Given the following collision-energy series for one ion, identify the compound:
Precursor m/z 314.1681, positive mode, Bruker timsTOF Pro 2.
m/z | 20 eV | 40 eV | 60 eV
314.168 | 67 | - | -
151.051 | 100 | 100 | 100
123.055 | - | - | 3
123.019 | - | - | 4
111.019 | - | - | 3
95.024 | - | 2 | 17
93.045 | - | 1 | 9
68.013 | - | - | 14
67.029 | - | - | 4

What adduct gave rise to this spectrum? [M+H]+. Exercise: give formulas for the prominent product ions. 151.051 C7H7N2O2+; 95.024 C4H3N2O+. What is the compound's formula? C15H21F2N3O2. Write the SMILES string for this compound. O=C(NC(C(F)F)C1CCCCC1)c1cc2n(n1)CCCO2.
